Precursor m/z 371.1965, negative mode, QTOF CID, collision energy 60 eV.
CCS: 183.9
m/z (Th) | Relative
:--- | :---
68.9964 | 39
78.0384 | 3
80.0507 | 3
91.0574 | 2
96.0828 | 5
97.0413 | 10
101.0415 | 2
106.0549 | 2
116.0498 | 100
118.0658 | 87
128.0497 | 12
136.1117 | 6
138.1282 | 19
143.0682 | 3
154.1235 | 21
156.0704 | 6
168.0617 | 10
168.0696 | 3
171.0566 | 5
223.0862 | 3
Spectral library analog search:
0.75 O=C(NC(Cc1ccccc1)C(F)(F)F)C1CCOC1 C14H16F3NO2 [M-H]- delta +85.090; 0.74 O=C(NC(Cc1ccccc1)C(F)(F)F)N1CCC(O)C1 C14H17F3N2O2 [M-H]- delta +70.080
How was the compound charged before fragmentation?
[M-H]-
Possible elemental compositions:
C19H27F3N2O2 (+3.5 ppm), C15H34FN2O3PS (+7.0 ppm), C12H24F4N8O (+7.7 ppm), C11H29FN8O3S (-8.0 ppm); 54 CHNOPSFCl formulas within 10 ppm
Determine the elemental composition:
C19H27F3N2O2
For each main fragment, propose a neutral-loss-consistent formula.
154.1235 C9H16NO-; 138.1282 C9H16N-; 118.0658 C8H8N-; 116.0498 C8H6N-; 68.9964 CF3-
Top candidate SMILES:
CC(C)(C)C1CCN(C(=O)NC(Cc2ccccc2)C(F)(F)F)CC1O
